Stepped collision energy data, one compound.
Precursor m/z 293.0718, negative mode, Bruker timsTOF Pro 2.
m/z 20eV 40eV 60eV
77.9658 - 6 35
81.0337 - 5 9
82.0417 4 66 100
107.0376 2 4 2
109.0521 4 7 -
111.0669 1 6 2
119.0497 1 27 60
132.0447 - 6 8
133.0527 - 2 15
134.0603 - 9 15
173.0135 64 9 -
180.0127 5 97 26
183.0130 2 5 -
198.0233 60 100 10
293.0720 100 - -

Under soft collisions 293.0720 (C12H13N4O3S-) leads; under hard collisions 82.0417 (C3H4N3-) leads.
What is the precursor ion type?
[M-H]-
Which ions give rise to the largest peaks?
198.0233 C8H8NO3S-; 180.0127 C8H6NO2S-; 173.0135 C4H5N4O2S-; 119.0497 C8H7O-; 82.0417 C3H4N3-; 77.9658 NO2S-
Suggest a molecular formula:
C12H14N4O3S
Structure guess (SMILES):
O=S(=O)(NCCc1ncn[nH]1)c1cccc2c1OCC2
